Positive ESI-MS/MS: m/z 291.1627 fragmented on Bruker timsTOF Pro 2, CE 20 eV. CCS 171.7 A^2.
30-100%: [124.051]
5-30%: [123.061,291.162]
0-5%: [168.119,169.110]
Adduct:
[M+H]+
What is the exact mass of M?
290.1543
Identify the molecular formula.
C15H19FN4O
Formula, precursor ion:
C15H20FN4O+
What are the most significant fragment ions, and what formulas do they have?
169.110 C7H13N4O+; 124.051 C5H6N3O+; 123.061 C8H8F+
From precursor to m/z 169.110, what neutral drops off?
C8H7F
Structure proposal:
CCN(C(=O)Nc1cnn(C)c1)C(C)c1ccc(F)cc1
